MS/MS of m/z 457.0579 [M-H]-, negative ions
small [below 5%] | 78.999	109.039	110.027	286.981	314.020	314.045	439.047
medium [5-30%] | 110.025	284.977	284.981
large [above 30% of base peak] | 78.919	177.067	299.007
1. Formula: C22H20BrFN2O3
2. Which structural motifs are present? amide, benzene ring, furan, aryl fluoride, aryl bromide
3. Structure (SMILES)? c1ccccc1C(NC(=O)CCCNC(=O)c1ccco1)c1ccc(Br)cc1F
4. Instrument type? Bruker timsTOF Pro 2
5. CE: 40 eV
6. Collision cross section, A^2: 202.2
